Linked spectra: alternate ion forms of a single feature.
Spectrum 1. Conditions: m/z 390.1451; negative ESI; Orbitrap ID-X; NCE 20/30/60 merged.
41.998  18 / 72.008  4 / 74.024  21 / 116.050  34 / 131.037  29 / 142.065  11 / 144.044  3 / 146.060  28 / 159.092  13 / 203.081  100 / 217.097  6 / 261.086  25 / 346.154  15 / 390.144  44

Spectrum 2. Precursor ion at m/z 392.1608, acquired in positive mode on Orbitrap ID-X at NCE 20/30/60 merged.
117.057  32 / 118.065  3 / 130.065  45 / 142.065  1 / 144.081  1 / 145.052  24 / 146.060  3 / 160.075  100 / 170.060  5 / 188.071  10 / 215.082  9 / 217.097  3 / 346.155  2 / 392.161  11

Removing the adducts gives 391.1524 from 390.1451 as [M-H]-; 391.1535 from 392.1608 as [M+H]+.
{"formula": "C22H21N3O4", "fragments": "from the [M-H]- precursor, 261.086 C13H13N2O4-, 203.081 C11H11N2O2-, 146.060 C9H8NO-, 131.037 C8H5NO-, 116.050 C8H6N-", "class": "Organic acids and derivatives > Carboxylic acids and derivatives", "smiles": "COc1ccc2c(ccn2CC(=O)NC(Cc2c[nH]c3ccccc23)C(=O)O)c1"}
